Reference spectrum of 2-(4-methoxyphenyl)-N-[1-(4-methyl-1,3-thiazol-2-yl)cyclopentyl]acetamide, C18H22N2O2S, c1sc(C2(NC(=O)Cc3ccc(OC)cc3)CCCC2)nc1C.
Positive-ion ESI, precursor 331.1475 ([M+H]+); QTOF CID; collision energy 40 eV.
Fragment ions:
100.0227 (11)  112.0225 (3)  121.0657 (7)  138.0381 (4)  164.0538 (3)  166.0693 (100)
Collision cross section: 178.0
